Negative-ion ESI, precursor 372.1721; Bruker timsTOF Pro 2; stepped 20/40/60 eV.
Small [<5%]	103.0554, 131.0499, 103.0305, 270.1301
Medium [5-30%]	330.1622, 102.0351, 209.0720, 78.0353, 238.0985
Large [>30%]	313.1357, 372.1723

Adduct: [M-H]-
Formula: C23H23N3O2
Smiles: CC(=O)NC(Cc1ccccc1)C(=O)NC(c1ccccc1)c1cccnc1
